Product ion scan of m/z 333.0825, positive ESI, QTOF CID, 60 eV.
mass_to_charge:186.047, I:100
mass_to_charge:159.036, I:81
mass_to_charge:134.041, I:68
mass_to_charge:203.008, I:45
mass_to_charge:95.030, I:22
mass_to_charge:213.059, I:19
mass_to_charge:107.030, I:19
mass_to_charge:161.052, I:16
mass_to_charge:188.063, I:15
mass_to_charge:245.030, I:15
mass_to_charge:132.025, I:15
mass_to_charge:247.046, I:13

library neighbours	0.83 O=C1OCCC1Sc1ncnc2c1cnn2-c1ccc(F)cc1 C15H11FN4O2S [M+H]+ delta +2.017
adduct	[M+H]+
formula	C15H13FN4O2S
precursor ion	C15H14FN4O2S+
fragments	245.030 C11H6FN4S+, 213.059 C11H6FN4+, 95.030 C6H4F+
smiles	COC(=O)C(C)Sc1ncnc2c1cnn2-c1ccc(F)cc1
